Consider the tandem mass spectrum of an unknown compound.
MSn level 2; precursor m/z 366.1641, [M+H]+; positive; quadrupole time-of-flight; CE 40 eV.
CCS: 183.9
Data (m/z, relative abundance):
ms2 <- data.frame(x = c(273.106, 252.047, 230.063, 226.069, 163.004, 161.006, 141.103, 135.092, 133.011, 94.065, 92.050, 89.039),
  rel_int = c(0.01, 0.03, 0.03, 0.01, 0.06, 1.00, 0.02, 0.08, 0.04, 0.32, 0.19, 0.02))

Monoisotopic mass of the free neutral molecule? 365.1562
Formula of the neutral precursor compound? C21H23N3OS
Molecular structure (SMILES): CN(Cc1cccnc1)CC1CCN(C(=O)c2cc3ccccc3s2)C1
